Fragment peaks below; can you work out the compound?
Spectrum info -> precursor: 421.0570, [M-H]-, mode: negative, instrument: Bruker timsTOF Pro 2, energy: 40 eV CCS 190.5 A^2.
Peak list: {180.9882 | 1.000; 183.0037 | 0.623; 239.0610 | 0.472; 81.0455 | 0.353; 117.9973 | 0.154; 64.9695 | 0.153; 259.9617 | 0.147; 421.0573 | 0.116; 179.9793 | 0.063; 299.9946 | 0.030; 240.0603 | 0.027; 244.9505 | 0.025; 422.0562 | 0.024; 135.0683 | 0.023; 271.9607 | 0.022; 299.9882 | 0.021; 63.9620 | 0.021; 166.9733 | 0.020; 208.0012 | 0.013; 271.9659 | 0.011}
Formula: C18H19ClN4O2S2
Smiles: Cc1sc2ccc(Cl)cc2c1S(=O)(=O)NCc1nnc(C2CC2)n1C1CC1
